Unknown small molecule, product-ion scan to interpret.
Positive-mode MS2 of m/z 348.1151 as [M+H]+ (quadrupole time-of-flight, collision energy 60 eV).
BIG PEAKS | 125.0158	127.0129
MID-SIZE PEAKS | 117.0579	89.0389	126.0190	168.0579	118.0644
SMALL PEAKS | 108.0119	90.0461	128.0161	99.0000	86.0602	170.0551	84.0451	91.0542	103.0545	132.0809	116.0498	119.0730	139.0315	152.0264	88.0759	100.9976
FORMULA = C14H22ClN3O3S
SMILES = CN(C)C(CNS(=O)(=O)N1CCOCC1)c1ccccc1Cl
